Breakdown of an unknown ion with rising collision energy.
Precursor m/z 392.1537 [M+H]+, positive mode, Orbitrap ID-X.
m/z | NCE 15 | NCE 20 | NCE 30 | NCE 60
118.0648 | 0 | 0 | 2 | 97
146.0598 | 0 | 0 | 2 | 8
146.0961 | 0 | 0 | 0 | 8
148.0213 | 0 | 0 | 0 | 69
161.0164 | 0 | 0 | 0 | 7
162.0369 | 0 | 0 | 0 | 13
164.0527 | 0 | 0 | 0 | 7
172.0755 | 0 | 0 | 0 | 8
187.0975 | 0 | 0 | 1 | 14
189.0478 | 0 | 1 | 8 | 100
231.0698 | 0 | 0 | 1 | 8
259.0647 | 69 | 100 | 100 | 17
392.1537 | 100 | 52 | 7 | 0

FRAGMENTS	259.0647 C12H11N4OS+; 187.0975 C10H11N4+; 162.0369 C9H8NS+; 148.0213 C8H6NS+; 118.0648 C8H8N+
FORMULA	C21H21N5OS
SMILES	O=C(CSc1nnc2n1CCN2c1ccccc1)N1CCCc2ccccc21
